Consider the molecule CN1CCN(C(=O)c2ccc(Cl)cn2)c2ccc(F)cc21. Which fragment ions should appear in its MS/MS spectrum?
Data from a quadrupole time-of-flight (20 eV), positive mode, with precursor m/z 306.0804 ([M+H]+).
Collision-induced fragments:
mz 111.995 abund 4.0 <C5H3ClN+>
mz 139.990 abund 18.7 <C6H3ClNO+>
mz 165.083 abund 12.9 <C9H10FN2+>
mz 166.091 abund 100.0 <C9H11FN2+>
mz 286.075 abund 2.2 <C15H13ClN3O+>
mz 306.081 abund 56.0 <C15H14ClFN3O+>
